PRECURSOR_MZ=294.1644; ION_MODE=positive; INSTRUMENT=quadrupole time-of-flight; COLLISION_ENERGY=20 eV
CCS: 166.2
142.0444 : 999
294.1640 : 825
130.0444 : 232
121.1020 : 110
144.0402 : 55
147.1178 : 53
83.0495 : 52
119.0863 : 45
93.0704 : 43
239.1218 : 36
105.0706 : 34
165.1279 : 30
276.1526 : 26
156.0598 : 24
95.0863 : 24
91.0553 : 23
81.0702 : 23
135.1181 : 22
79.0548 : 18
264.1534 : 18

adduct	[M+H]+
formula	C15H23N3OS
smiles	CCc1nsc(N2CC3(CCC3)C2C2CCOCC2)n1
